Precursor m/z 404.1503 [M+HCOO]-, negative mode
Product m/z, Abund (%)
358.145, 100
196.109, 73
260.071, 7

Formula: C15H25N3O5S
Fragments: 358.145 C15H24N3O5S-; 260.071 C9H14N3O4S-; 196.109 C9H14N3O2-
Neutral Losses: CH2O2 (formic acid from the adduct) to 358.145
Smiles: O=C(NC1CC1)C(=O)N1CCN(S(=O)(=O)CC2CCCCO2)CC1
Name: N-cyclopropyl-2-{4-[(oxan-2-yl)methanesulfonyl]piperazin-1-yl}-2-oxoacetamide
Instrument: Bruker timsTOF Pro 2
Collision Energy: 20 eV
Ccs: 190.9
